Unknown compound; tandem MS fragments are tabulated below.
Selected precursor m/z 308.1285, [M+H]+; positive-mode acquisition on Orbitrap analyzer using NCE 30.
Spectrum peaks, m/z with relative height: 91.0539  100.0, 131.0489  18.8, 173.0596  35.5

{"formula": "C19H17NO3", "name": "4-acetyl-1-benzyl-3-hydroxy-5-phenyl-1,5-dihydro-2H-pyrrol-2-one", "smiles": "CC(=O)C1=C(O)C(=O)N(Cc2ccccc2)C1c1ccccc1"}
